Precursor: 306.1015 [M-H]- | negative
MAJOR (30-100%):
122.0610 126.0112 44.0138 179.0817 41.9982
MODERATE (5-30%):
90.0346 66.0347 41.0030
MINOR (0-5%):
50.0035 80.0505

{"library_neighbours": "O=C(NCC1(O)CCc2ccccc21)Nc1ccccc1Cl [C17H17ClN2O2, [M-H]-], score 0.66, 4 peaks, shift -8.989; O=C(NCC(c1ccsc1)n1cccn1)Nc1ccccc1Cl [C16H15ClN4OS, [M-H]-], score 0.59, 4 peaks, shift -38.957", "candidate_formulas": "C15H18ClN3O2 (+0.1 ppm), C13H14FN5O3 (+2.3 ppm), C10H19Cl2N7 (+2.9 ppm), C9H19F2NO8 (+2.9 ppm), C9H18F4N3O2P (+4.9 ppm); 19 CHNOPSFCl formulas within 5 ppm", "formula": "C15H18ClN3O2", "diagnostic_ions": "41.9982 = cyanate", "smiles": "Cn1cccc1C(O)CCNC(=O)Nc1ccccc1Cl", "instrument": "Orbitrap ID-X, MSn scans merged into one pseudo-MS2", "collision_energy": "NCE 15/20/40/60 merged"}
